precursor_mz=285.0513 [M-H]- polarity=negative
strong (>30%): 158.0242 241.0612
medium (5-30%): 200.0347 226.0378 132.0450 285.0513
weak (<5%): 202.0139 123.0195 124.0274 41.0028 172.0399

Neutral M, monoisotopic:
286.0590
Molecular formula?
C14H10N2O5
Peak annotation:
241.0612 C13H9N2O3-; 226.0378 C12H6N2O3-; 202.0139 C10H4NO4-; 158.0242 C9H4NO2-; 132.0450 C8H6NO-
Anyone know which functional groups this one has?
carboxylic acid; amide; benzene ring; furan
Which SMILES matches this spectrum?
o1c(C(=O)O)cc2cc(NC(=O)c3cc(C)no3)ccc12
Instrument:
Orbitrap ID-X
Which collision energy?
NCE 20%
